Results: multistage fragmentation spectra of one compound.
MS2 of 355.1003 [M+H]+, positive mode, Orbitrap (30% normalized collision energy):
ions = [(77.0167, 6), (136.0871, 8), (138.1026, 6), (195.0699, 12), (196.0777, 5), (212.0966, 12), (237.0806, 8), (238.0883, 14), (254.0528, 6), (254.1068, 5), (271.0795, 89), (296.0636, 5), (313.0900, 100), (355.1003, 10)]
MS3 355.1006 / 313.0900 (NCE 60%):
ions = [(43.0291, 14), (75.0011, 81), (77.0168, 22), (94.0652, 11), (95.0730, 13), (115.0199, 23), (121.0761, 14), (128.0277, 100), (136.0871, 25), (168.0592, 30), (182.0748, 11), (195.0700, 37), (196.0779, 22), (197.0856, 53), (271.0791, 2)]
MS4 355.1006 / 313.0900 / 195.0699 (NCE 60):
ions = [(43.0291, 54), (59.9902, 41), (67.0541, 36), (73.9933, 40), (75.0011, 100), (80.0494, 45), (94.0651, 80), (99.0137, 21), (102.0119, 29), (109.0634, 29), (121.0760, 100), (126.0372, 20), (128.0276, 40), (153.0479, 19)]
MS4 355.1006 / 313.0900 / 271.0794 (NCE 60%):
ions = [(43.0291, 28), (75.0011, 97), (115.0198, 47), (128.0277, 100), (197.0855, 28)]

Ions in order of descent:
C13H19N6O2S2+, minus C2H2O gives C11H17N6OS2+, minus C2H2O gives C9H15N6S2+
formula: C13H18N6O2S2
smiles: c1(CCCCCc2nnc(NC(C)=O)s2)nnc(NC(C)=O)s1
